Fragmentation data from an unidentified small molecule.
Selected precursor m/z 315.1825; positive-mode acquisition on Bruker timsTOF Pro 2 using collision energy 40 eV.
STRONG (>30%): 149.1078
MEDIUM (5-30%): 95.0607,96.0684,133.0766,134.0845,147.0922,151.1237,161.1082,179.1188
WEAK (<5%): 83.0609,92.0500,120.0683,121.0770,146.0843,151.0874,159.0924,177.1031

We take [M+H]+, so the intact neutral weighs 315.1825 - 1.0073 = 314.1752 Da.
Considering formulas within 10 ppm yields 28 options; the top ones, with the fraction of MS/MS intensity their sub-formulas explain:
C14H23FN4O3 -0.6 ppm, 98%
C15H27N2O3P -2.2 ppm, 98%
C17H22N4O2 +3.0 ppm, 100%
C12H23ClN8 +5.7 ppm, 98%
C10H19FN10O +7.9 ppm, 100%
Rather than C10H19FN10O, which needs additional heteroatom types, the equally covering C17H22N4O2 is selected (+3.0 ppm, RDBE 9).
Product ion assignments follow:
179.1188 C10H15N2O+, loss of C7H8N2O
161.1082 C10H13N2+, loss of C7H10N2O2
149.1078 C9H13N2+, loss of C8H10N2O2
96.0684 C5H8N2+, loss of C12H15N2O2
95.0607 C5H7N2+, loss of C12H16N2O2
Each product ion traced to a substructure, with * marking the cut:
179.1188 *C(c1nccn1C)C1CCOCC1
96.0684 *C(*)c1nccn1C
95.0607 *C(*)c1nccn1C
The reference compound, n1c(C)cccc1C(=O)NC(c1nccn1C)C1CCOCC1, has the formula C17H22N4O2.
